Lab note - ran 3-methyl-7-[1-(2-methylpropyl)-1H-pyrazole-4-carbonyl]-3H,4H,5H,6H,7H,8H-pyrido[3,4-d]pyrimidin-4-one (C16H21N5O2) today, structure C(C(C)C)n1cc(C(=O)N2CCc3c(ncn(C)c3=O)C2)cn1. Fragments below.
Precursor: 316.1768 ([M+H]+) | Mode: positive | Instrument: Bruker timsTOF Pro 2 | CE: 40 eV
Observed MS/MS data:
| m/z | INTENSITY |
| --- | --- |
| 92.050 | 11 |
| 95.024 | 100 |
| 108.045 | 3 |
| 119.061 | 4 |
| 137.071 | 4 |
| 145.040 | 13 |
| 147.055 | 5 |
| 149.071 | 16 |
| 151.087 | 39 |
| 164.082 | 3 |
| 166.098 | 10 |
| 192.077 | 8 |
| 260.115 | 4 |
CCS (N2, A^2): 180.6
